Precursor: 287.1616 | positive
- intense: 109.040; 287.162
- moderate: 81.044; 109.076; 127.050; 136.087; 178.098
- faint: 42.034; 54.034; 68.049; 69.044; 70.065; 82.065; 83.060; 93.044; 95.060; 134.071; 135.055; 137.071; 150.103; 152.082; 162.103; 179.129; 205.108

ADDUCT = [M+H]+
NEUTRAL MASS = 286.1542
CANDIDATE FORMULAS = C14H18N6O (+0.4 ppm), C16H21F3O (-0.4 ppm), C10H23FN2O6 (+1.1 ppm), C11H19FN6O2 (-3.6 ppm); 8 CHNOPSFCl formulas within 5 ppm
FORMULA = C14H18N6O
PRECURSOR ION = C14H19N6O+
RDBE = 9
SMILES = Cc1nccc(N2CCN(C(=O)c3cncn3C)CC2)n1
INSTRUMENT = Orbitrap ID-X
COLLISION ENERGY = NCE 20/45/60 merged
